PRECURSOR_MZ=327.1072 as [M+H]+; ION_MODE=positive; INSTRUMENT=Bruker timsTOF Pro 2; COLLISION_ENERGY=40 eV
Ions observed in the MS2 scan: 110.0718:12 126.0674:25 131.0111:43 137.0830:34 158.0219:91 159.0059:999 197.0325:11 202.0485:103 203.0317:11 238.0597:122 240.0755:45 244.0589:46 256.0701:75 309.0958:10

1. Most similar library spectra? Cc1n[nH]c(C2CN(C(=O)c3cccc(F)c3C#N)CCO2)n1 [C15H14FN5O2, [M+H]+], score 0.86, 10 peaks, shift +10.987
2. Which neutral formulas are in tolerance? C15H18O8 (-0.7 ppm), C14H13F3N4O2 (+2.6 ppm), C15H22Cl2F2O (-5.1 ppm), C9H14ClF3N8 (+5.3 ppm); 68 CHNOPSFCl formulas within 10 ppm
3. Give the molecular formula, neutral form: C14H13F3N4O2
4. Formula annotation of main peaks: 244.0589 C11H9F3NO2+, 202.0485 C9H7F3NO+, 159.0059 C7H2F3O+, 158.0219 C7H3F3N+, 131.0111 C6H2F3+
5. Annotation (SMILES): Cc1n[nH]c(C2CN(C(=O)c3c(F)ccc(F)c3F)CCO2)n1
